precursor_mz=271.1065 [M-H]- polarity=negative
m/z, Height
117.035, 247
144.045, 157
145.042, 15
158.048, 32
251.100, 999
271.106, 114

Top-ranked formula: C13H15F3N2O
Which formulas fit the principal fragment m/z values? 251.100 C13H13F2N2O-; 158.048 C9H6N2O-; 144.045 C9H6NO-; 117.035 C8H5O-
Assigned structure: O=C(NC(c1ccccc1)C(F)F)N1CC(CF)C1
Which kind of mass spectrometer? Bruker timsTOF Pro 2
CE: 20/40/60 eV combined
CCS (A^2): 161.4
